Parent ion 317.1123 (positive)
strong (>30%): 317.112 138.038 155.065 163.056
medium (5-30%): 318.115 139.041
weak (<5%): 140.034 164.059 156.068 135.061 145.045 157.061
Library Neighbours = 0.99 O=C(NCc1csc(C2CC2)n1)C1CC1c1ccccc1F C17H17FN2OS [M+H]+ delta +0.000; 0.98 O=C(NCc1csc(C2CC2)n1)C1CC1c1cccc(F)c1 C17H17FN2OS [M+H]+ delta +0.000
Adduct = [M+H]+
Neutral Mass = 316.1046
Formula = C17H17FN2OS
Smiles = O=C(NCc1csc(C2CC2)n1)C1CC1c1ccc(F)cc1
Name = N-[(2-cyclopropyl-1,3-thiazol-4-yl)methyl]-2-(4-fluorophenyl)cyclopropane-1-carboxamide
Instrument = Bruker timsTOF Pro 2
Collision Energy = 20 eV
Ccs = 179.4
